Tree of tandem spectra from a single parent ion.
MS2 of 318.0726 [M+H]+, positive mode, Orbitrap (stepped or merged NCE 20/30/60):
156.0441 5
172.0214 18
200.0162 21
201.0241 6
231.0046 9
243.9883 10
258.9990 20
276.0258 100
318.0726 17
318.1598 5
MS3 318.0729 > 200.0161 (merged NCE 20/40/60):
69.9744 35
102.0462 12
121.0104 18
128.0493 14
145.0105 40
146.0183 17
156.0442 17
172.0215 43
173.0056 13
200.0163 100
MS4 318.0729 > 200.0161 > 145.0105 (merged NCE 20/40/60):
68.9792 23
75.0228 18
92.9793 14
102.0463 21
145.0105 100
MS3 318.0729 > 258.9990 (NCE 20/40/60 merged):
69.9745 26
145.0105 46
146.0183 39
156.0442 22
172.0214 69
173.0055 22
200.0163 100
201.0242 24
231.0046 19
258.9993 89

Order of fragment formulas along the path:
C15H16N3OS2+ -(C3H9N)-> C12H7N2OS2+
Formula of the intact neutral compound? C15H15N3OS2. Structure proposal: CC(C)Sc1nc2sc(-c3ccccc3)cc2c(=O)n1N.
